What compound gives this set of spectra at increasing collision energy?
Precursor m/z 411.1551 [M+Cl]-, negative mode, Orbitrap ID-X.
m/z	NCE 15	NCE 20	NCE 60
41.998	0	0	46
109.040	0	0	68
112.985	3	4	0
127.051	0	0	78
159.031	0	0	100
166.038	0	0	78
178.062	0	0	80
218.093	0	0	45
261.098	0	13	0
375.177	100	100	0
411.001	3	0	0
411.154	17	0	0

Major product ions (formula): 375.177 C17H23N6O4-; 261.098 C12H13N4O3-; 218.093 C11H12N3O2-; 178.062 C8H8N3O2-; 127.051 C5H7N2O2-; 109.040 C5H5N2O-; 41.998 CNO-. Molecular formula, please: C17H24N6O4. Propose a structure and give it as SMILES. Cn1cncc1CC(NC(=O)C1CCC(=O)N1)C(=O)N1CCCC1C(N)=O. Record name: L-Prolinamide,5-oxo-L-prolyl-3-methyl-L-histidyl-.
